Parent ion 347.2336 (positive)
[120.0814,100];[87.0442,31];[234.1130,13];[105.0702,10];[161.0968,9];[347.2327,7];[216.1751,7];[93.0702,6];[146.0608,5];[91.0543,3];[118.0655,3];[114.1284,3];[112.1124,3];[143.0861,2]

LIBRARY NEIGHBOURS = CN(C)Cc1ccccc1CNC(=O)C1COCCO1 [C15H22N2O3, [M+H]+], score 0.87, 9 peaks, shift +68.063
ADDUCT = [M+H]+
FORMULA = C20H30N2O3
PRECURSOR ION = C20H31N2O3+
FRAGMENTS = 234.1130 C13H16NO3+, 120.0814 C8H10N+, 87.0442 C4H7O2+
DIAGNOSTIC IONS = 91.0543 = benzyl/tropylium
NAME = N-({2-[(3,5-dimethylpiperidin-1-yl)methyl]phenyl}methyl)-1,4-dioxane-2-carboxamide
SMILES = CC1CC(C)CN(Cc2ccccc2CNC(=O)C2COCCO2)C1
INSTRUMENT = Bruker timsTOF Pro 2
COLLISION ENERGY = 40 eV
CCS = 185.1
